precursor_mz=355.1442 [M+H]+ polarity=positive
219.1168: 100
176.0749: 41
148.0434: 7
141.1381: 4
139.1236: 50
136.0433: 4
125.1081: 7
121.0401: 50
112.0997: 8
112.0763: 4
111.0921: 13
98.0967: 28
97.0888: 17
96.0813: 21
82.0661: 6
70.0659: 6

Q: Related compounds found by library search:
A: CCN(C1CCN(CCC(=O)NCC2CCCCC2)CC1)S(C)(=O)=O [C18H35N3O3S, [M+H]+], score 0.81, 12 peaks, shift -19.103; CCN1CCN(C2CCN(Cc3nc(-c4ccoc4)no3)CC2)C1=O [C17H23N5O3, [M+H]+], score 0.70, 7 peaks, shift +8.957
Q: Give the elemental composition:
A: C15H22N4O4S
Q: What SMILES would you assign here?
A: c1ccc(-c2noc(CN3CCC(N(CC)S(C)(=O)=O)CC3)n2)o1
Q: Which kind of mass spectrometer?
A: Bruker timsTOF Pro 2
Q: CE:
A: 40 eV
Q: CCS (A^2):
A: 181.8
